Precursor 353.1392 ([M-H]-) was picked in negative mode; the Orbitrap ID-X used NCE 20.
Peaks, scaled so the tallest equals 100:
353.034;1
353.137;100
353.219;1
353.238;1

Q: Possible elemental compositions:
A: C19H24F2O2S (-0.1 ppm), C21H22O5 (-0.7 ppm), C13H24ClFN4O4 (-1.5 ppm); 34 CHNOPSFCl formulas within 5 ppm
Q: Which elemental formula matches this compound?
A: C21H22O5
